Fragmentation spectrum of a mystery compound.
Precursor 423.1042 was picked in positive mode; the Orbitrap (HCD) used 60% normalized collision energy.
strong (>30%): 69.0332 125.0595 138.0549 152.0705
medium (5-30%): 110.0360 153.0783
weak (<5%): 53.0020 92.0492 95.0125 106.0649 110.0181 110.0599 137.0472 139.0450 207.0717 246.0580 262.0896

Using [M+H]+, the arithmetic 423.1042 - 1.0073 gives 422.0969 Da for M.
Exam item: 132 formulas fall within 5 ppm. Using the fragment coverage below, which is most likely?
C19H22N2O5S2 -0.2 ppm, 98%
C13H21F3N2O8S -0.4 ppm, 100%
C21H19N4O2PS +0.7 ppm, 100%
Both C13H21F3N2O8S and C19H22N2O5S2 rationalize the MS/MS pattern to the same extent, and the correct formula is C19H22N2O5S2 (-0.2 ppm, RDBE 10).
Interpreting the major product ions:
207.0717 C11H13NOS+, loss of C8H10NO4S
153.0783 C8H11NO2+, loss of C11H12NO3S2
152.0705 C8H10NO2+, loss of C11H13NO3S2
138.0549 C7H8NO2+, loss of C12H15NO3S2
125.0595 C7H9O2+, loss of C12H14N2O3S2
110.0599 C6H8NO+, loss of C13H15NO4S2
69.0332 C4H5O+, loss of C15H18N2O4S2
Everything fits 5-CYCLOPROPANECARBONYL-N-(3,4-DIMETHOXYPHENYL)-4H,5H,6H,7H-THIENO[3,2-C]PYRIDINE-2-SULFONAMIDE, C19H22N2O5S2, SMILES COc1ccc(NS(=O)(=O)c2cc3c(s2)CCN(C(=O)C2CC2)C3)cc1OC.
